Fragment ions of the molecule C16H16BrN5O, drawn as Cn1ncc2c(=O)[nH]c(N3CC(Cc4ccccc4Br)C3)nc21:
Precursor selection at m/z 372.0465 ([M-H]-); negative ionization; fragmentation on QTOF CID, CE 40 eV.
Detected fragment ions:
78.919; 78
149.047; 157
174.043; 53
176.058; 999
372.047; 35
CCS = 187.1
